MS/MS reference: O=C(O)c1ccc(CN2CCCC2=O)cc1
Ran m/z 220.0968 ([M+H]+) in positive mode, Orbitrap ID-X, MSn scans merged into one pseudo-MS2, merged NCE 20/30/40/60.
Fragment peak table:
S (over 30%): 107.049 [C7H7O+] 135.044 [C8H7O2+] 220.097 [C12H14NO3+] 95.049 [C6H7O+]
M (5 to 30%): 202.086 [C12H12NO2+] 98.060 [C5H8NO+] 77.038 [C6H5+] 79.054 [C6H7+] 89.038 [C7H5+] 51.023 [C4H3+] 70.065 [C4H8N+] 55.018 [C3H3O+] 53.039 [C4H5+]
W (up to 5%): 69.033 [C4H5O+] 65.038 91.054 [C7H7+] 174.091 [C11H12NO+] 105.033 [C7H5O+]
